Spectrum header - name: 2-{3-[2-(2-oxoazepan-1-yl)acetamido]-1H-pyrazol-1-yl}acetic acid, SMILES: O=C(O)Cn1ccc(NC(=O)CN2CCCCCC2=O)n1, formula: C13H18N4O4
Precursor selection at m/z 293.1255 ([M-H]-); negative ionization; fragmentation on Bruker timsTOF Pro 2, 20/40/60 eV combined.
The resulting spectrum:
249.136 : 1000; 169.098 : 449; 293.126 : 218; 153.078 : 62; 151.087 : 37; 81.034 : 31; 152.071 : 26; 108.021 : 26
